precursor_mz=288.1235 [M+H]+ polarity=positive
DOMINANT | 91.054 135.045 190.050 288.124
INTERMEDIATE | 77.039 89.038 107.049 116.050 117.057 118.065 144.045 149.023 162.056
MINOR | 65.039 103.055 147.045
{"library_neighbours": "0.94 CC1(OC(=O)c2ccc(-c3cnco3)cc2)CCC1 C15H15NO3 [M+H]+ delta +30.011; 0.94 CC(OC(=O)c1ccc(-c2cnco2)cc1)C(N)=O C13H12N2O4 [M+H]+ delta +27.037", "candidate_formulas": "C8H19ClFN5O3 (+0.6 ppm), C16H17NO4 (+1.6 ppm), C17H13N5 (-3.0 ppm), C7H16F3N7S (+7.7 ppm), C16H18ClN3 (-9.4 ppm); 30 CHNOPSFCl formulas within 10 ppm", "formula": "C16H17NO4", "fragments": "190.050 C10H8NO3+, 162.056 C9H8NO2+, 144.045 C9H6NO+, 135.045 C8H7O2+, 117.057 C8H7N+, 116.050 C8H6N+, 107.049 C7H7O+, 91.054 C7H7+", "groups": "ester, methoxy, benzene ring", "smiles": "c1cc(C(=O)OC2CCCC2OC)ccc1-c1cnco1", "name": "2-methoxycyclopentyl 4-(1,3-oxazol-5-yl)benzoate", "instrument": "Bruker timsTOF Pro 2", "collision_energy": "20/40/60 eV combined", "ccs": "183.0"}
